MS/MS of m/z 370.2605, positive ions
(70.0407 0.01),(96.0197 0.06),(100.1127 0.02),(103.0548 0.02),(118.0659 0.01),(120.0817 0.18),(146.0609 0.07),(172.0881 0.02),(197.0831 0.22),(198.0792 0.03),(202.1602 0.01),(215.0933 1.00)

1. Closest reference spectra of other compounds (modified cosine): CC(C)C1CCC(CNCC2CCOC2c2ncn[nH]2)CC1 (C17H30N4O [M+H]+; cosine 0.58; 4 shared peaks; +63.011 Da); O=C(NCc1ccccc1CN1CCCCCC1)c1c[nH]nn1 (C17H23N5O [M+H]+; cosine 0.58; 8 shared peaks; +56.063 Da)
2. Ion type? [M+H]+
3. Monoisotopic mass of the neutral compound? 369.2529
4. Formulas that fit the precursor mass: C21H31N5O (+1.0 ppm), C21H39NS2 (+2.3 ppm), C13H35N7O3S (+2.7 ppm), C20H36ClN3O (-4.0 ppm), C14H36N5O4P (+7.4 ppm); 19 CHNOPSFCl formulas within 10 ppm
5. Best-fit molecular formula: C21H31N5O
6. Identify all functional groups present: amide, tertiary amine, benzene ring, piperidine
7. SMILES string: CC(C)(C)n1cnc(C(=O)NCC(c2ccccc2)N2CCC(C)CC2)n1
8. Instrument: Bruker timsTOF Pro 2
9. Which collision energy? 40 eV
10. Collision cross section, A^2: 199.0
